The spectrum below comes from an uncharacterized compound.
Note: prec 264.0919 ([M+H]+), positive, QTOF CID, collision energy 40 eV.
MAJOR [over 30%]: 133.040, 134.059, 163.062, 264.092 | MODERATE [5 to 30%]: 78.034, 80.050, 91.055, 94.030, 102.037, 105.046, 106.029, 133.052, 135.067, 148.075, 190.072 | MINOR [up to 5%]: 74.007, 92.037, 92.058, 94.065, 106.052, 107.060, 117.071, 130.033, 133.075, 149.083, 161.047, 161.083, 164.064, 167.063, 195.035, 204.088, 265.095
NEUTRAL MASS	263.0841
FORMULA	C11H13N5OS
RDBE	8
SMILES	C1CN(C(=O)c2cnc3c(c2)nnn3C)CCS1
